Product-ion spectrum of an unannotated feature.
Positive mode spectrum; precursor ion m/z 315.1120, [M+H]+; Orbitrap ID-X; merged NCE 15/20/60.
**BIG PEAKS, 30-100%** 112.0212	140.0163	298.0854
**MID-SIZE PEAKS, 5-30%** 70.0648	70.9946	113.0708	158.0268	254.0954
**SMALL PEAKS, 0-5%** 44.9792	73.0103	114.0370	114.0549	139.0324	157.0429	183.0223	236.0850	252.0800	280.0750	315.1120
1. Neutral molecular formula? C12H18N4O4S
2. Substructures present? carboxylic acid, amide, urea, thiazole
3. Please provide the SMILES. Cc1nc(C)c(C(=O)NC(CCCNC(N)=O)C(=O)O)s1
